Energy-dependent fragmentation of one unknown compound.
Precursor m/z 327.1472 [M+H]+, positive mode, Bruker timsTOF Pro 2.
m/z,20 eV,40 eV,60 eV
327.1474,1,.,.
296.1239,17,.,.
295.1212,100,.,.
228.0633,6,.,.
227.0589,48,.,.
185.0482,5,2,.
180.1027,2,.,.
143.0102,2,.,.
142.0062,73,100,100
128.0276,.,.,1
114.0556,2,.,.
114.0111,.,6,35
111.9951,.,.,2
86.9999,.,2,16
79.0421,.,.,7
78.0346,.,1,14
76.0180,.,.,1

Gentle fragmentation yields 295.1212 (C15H20ClN2O2+) as the main ion, while stronger fragmentation makes 142.0062 (C6H5ClNO+) the main ion.
1. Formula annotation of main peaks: 295.1212 C15H20ClN2O2+; 227.0589 C10H12ClN2O2+; 142.0062 C6H5ClNO+; 114.0111 C5H5ClN+; 78.0346 C5H4N+
2. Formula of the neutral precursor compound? C16H23ClN2O3
3. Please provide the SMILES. COC1CCCC1C1COCCN1C(=O)c1cc(Cl)cn1C
